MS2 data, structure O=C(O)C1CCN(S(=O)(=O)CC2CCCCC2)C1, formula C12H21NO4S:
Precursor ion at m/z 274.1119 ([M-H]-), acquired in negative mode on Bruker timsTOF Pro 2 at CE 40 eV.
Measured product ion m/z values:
{"mz": [176.0756, 134.0286, 91.9818, 230.1219, 114.0564, 64.9710, 79.9817, 161.0640, 63.9630, 133.0198, 78.9739], "intensity": [100, 85, 84, 74, 50, 43, 30, 23, 18, 11, 10], "annotation": ["C7H14NO2S-", "C4H8NO2S-", "CH2NO2S-", "C11H20NO2S-", "C5H8NO2-", "HO2S-", "H2NO2S-", "C7H13O2S-", "O2S-", "C4H7NO2S-", "HNO2S-"]}
Collision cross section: 161.9
